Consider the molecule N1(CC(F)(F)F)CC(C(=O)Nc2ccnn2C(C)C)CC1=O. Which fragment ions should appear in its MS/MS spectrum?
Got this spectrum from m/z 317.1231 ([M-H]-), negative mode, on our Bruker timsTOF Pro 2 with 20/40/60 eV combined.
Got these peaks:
82.042 17
108.021 5
112.021 6
136.052 13
140.015 4
160.021 9
178.099 11
180.028 7
192.027 4
206.094 44
297.117 14
317.123 100
